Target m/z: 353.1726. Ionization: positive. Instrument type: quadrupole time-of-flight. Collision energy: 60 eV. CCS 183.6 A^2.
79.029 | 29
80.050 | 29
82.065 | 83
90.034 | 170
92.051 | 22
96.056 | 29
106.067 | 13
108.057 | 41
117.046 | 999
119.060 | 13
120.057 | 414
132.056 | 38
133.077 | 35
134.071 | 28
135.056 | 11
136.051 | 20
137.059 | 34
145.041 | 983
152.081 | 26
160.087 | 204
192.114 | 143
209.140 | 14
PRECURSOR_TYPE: [M+H]+. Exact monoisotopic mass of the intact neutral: 352.1648. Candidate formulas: C18H20N6O2 (+1.6 ppm), C14H26ClFN4O3 (-6.9 ppm), C26H21F (+7.4 ppm); 59 CHNOPSFCl formulas within 10 ppm. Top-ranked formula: C18H20N6O2. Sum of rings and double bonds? 12. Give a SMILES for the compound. COC1CC(CNC(=O)c2cccc3[nH]cnc23)N(c2ccncn2)C1.
